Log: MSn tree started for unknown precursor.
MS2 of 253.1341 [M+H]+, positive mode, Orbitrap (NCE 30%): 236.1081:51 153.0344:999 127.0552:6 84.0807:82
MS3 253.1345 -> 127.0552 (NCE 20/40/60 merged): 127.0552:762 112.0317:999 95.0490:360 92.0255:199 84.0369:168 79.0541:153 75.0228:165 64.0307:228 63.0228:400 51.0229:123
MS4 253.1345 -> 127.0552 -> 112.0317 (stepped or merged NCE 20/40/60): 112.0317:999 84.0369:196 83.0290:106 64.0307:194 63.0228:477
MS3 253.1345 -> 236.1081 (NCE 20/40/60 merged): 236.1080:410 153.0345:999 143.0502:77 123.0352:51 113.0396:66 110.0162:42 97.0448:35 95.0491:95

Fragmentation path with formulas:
C13H18FN2O2+ -(C6H10N2O)-> C7H8FO+ -(CH3)-> C6H5FO+
C13H18FN2O2+ -(H3N)-> C13H15FNO2+
Which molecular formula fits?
C13H17FN2O2
Translate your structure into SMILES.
COc1ccc(C(=O)NCC2(CN)CC2)cc1F
